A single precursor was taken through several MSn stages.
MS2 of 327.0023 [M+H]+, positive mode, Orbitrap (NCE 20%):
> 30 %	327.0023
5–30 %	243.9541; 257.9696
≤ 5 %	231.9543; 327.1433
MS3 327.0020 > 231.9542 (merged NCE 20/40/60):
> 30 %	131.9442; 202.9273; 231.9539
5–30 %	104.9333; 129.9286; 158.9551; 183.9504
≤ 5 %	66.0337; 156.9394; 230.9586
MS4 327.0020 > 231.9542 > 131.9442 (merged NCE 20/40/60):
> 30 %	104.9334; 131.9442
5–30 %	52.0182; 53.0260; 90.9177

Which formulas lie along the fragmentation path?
C10H12BrN6S+ -(C4H5N3)-> C6H7BrN3S+
Q: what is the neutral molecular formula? C10H11BrN6S
Structure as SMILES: CSc1ncc(Br)c(N2CC(n3nccn3)C2)n1
State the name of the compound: 5-bromo-2-(methylsulfanyl)-4-[3-(2H-1,2,3-triazol-2-yl)azetidin-1-yl]pyrimidine
